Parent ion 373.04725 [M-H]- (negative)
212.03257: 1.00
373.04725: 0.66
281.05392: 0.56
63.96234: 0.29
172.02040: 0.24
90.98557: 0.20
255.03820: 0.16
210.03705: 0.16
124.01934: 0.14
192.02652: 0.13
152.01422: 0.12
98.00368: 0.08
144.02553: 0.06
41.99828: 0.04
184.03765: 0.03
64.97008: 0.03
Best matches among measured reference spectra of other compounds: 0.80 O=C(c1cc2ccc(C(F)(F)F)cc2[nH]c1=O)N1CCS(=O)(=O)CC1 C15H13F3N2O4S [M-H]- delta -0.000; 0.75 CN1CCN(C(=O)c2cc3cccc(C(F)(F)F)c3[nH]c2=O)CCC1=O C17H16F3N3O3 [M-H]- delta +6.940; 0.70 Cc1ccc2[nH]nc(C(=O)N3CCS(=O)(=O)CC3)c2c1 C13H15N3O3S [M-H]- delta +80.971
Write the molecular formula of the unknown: C15H13F3N2O4S
Report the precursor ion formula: C15H12F3N2O4S-
Major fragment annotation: 281.05392 C13H8F3N2O2-, 212.03257 C10H5F3NO-, 172.02040 C10H3FNO-, 90.98557 C2H3O2S-, 63.96234 O2S-
Determine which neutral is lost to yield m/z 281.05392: C2H4O2S
Functional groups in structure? amide; sulfone; benzene ring; pyridine; trifluoromethyl
Top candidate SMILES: O=C(c1cc2cccc(C(F)(F)F)c2[nH]c1=O)N1CCS(=O)(=O)CC1
Name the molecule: 4-[2-oxo-8-(trifluoromethyl)-1,2-dihydroquinoline-3-carbonyl]-1lambda6-thiomorpholine-1,1-dione
Instrument: Orbitrap ID-X, MSn scans merged into one pseudo-MS2
Energy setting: merged NCE 20/40/45/60
